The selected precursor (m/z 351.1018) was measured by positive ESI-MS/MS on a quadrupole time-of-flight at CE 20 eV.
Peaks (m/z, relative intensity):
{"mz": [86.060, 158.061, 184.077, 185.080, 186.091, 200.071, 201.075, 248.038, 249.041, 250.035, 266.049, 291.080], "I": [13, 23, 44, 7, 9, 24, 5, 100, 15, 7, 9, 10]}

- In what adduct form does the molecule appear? [M+H]+
- Neutral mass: 350.0936
- PRECURSOR_FORMULA: C16H19N2O5S+
- Major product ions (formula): 248.038 C12H10NO3S+; 184.077 C12H10NO+; 86.060 C4H8NO+
- Peak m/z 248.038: C12H10NO3S+
- Which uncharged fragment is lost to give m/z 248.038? C4H9NO2
- Based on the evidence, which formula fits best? C16H18N2O5S
- IHD? 9
- Anyone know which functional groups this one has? carboxylic acid, amide, sulfonamide, benzene ring
- Give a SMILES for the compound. CC(=O)Nc1ccc(S(=O)(=O)N(C)CCC(=O)O)c2ccccc12
- Common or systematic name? 3-(N-methyl-4-acetamidonaphthalene-1-sulfonamido)propanoic acid
